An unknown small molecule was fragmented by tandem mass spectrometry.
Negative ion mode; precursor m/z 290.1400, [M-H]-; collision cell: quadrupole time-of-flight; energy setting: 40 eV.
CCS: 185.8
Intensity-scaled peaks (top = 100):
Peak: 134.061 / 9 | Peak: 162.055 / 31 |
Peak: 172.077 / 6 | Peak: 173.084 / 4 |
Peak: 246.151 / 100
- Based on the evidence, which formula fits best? C16H21NO4
- Give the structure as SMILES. c1cc(C(=O)O)ccc1C(=O)N1CCC(OCC(C)C)C1
